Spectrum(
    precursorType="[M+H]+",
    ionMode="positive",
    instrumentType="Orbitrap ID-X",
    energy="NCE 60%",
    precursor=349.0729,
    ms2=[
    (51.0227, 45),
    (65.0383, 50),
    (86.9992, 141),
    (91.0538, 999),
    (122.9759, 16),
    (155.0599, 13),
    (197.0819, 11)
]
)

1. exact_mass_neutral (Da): 348.0657
2. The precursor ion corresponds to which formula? C15H15Cl2N6+
3. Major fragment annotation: 91.0538 C7H7+, 86.9992 C4H4Cl+, 51.0227 C4H3+
4. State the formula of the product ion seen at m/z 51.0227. C4H3+
5. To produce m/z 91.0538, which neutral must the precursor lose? C8H8Cl2N6
6. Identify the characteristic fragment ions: 91.0538 = benzyl/tropylium
7. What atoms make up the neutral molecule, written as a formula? C15H14Cl2N6
8. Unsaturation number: 11
9. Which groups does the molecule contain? aniline nitrogen; benzene ring; pyrimidine
10. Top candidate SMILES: ClC1(Cl)CC1CNc1ncnc2c1nnn2Cc1ccccc1
